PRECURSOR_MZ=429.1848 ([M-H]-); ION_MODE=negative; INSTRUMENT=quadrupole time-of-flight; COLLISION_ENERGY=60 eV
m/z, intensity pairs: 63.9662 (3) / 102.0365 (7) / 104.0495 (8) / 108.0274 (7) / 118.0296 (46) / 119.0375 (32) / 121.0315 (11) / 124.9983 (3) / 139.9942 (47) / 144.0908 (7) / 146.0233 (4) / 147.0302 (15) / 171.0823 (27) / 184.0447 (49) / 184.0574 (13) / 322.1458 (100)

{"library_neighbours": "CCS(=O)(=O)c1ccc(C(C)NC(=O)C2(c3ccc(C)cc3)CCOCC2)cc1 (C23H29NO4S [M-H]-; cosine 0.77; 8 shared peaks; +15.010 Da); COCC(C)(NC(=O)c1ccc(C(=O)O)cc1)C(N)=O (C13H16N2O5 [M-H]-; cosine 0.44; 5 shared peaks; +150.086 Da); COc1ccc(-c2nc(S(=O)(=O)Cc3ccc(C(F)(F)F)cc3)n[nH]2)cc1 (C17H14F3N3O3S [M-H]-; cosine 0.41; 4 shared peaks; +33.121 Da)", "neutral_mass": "430.1926", "formula": "C23H30N2O4S", "rdbe": "10", "smiles": "Cc1ccc(C2(C(=O)NC(C)c3ccc(S(=O)(=O)N(C)C)cc3)CCOCC2)cc1"}
